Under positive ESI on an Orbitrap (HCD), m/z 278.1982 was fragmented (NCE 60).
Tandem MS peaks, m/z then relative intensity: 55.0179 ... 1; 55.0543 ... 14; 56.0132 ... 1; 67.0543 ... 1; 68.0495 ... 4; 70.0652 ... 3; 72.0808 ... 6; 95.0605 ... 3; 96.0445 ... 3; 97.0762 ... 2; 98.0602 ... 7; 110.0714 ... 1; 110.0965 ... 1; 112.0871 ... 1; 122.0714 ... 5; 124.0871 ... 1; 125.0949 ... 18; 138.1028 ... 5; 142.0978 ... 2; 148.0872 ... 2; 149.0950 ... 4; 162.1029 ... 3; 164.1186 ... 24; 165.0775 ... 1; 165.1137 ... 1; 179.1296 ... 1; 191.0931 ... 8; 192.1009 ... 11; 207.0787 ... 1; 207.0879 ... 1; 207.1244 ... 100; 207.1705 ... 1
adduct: [M+H]+
neutral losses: C4H9N (pyrrolidine) to 207.1244
formula: C14H23N5O
smiles: CC(C)c1nnc2n1CC(NC(=O)N1CCCC1)CC2
